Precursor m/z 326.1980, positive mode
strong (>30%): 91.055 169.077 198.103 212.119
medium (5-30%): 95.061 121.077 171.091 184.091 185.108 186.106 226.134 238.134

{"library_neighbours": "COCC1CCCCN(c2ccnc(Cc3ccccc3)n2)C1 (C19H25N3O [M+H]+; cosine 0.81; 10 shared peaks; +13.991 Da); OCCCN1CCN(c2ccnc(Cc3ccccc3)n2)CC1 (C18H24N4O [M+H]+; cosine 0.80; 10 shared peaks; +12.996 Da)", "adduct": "[M+H]+", "candidate_formulas": "C18H23N5O (+1.4 ppm), C17H27NO5 (+5.5 ppm), C15H29F2NO2S (+6.2 ppm), C13H29FN3O3P (-7.2 ppm), C15H33ClNO2P (-9.3 ppm); 22 CHNOPSFCl formulas within 10 ppm", "formula": "C18H23N5O", "precursor_ion": "C18H24N5O+", "fragments": "212.119 C13H14N3+; 198.103 C12H12N3+; 169.077 C11H9N2+", "name": "2-[4-(2-benzylpyrimidin-4-yl)piperazin-1-yl]propanamide", "smiles": "CC(C(N)=O)N1CCN(c2ccnc(Cc3ccccc3)n2)CC1", "instrument": "Bruker timsTOF Pro 2", "collision_energy": "60 eV", "ccs": "185.6"}
